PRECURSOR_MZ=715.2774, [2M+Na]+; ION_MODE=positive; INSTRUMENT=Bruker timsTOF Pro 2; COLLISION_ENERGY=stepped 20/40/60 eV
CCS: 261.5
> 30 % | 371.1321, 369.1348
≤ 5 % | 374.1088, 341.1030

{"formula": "C19H23ClN2O2"}
